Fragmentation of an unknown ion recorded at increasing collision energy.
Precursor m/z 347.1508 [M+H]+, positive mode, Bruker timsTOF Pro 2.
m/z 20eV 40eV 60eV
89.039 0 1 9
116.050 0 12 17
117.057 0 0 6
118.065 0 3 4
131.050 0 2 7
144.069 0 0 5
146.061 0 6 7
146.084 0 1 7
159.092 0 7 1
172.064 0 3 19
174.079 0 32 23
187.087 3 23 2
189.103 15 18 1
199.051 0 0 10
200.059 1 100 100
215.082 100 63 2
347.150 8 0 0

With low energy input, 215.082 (C12H11N2O2+) is the prominent product ion; with high energy input, 200.059 (C11H8N2O2+) is.
Fragments: 215.082 C12H11N2O2+; 200.059 C11H8N2O2+; 189.103 C11H13N2O+; 187.087 C11H11N2O+; 174.079 C10H10N2O+; 172.064 C10H8N2O+; 116.050 C8H6N+
Formula: C20H18N4O2
Smiles: COc1ccccc1-c1nn(C)cc1C(=O)NCc1cccc(C#N)c1
